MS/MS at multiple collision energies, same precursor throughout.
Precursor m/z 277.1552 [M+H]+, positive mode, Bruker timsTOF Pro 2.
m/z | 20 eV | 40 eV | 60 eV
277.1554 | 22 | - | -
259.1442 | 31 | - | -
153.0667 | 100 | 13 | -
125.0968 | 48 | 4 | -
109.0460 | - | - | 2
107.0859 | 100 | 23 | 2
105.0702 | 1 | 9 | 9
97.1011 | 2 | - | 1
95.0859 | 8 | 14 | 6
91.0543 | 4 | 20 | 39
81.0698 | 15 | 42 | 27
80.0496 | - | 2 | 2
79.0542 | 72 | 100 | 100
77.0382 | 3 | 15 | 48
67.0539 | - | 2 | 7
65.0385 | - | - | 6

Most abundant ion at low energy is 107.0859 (C8H11+); at high energy it is 79.0542 (C6H7+).
1. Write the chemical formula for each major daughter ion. 259.1442 C15H19N2O2+, 153.0667 C7H9N2O2+, 125.0968 C8H13O+, 107.0859 C8H11+, 95.0859 C7H11+, 91.0543 C7H7+, 81.0698 C6H9+, 79.0542 C6H7+
2. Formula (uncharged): C15H20N2O3
3. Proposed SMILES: O=C(NC1CCOC12CCCC2)c1cc(C2CC2)no1
